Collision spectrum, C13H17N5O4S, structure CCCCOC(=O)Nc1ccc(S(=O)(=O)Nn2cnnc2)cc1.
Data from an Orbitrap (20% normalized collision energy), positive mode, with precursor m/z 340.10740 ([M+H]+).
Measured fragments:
(107.06027,100)
(340.10712,77) (C13H18N5O4S+)
(70.03985,48) (C2H4N3+)
(207.11279,41)
(57.06982,35) (C4H9+)
(151.05009,15)
(163.12297,6)
(284.04514,4) (C9H10N5O4S+)
